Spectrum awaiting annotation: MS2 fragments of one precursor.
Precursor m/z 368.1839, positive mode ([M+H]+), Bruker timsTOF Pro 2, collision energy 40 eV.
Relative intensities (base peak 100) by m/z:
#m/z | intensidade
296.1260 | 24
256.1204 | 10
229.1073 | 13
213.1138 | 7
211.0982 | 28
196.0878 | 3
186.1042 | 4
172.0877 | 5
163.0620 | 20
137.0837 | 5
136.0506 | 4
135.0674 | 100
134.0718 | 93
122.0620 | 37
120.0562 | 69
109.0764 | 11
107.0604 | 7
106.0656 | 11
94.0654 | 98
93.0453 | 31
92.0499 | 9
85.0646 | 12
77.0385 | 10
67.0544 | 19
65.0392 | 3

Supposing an [M+H]+ ion, M works out to 368.1839 - 1.0073 = 367.1766 Da.
formula_candidates=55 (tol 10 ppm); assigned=C18H21N7O2; error=+2.6 ppm; rdbe=12
Peak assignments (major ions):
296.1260 C14H14N7O+, loss of C4H8O
229.1073 C12H13N4O+, loss of C6H9N3O
163.0620 C7H7N4O+, loss of C11H15N3O
135.0674 C6H7N4+, loss of C12H15N3O2
134.0718 C7H8N3+, loss of C11H14N4O2
120.0562 C6H6N3+, loss of C12H16N4O2
93.0453 C5H5N2+, loss of C13H17N5O2
85.0646 C5H9O+, loss of C13H13N7O
67.0544 C5H7+, loss of C13H15N7O2
Which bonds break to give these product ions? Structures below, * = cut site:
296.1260 *C(*)n1nnc2c1CC(c1nc(-c3nccc(C)n3)no1)CC2
163.0620 *c1nc(-c2nccc(C)n2)no1
120.0562 *C1CCc2nnn(*)c2C1
93.0453 *c1nccc(C)n1
Match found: C18H21N7O2 / Cc1ccnc(-c2noc(C3CCc4nnn(C5CCOCC5)c4C3)n2)n1
